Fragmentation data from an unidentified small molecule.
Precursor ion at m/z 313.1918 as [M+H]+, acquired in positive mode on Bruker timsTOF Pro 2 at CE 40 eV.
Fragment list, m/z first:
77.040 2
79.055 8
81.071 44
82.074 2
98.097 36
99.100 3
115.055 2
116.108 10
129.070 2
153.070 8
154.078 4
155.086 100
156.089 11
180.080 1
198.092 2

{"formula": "C19H24N2O2", "smiles": "c1cccc2c(CCNC(=O)NCC3CCCC3O)cccc12"}
